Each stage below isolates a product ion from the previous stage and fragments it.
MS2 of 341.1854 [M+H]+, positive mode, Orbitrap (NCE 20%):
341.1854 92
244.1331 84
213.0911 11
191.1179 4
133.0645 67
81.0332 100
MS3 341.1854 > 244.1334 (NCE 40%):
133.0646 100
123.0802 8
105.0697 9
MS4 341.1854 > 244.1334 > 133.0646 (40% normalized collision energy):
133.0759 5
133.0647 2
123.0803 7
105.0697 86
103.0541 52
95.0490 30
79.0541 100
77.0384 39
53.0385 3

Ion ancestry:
C20H25N2O3+ -(C5H7NO)-> C15H18NO2+ -(C6H9NO)-> C9H9O+
Proposed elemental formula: C20H24N2O3. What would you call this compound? 1-(3,5-DIMETHYLBENZOYL)-N-[(FURAN-2-YL)METHYL]PIPERIDINE-3-CARBOXAMIDE. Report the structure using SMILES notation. Cc1cc(C)cc(C(=O)N2CCCC(C(=O)NCc3ccco3)C2)c1.
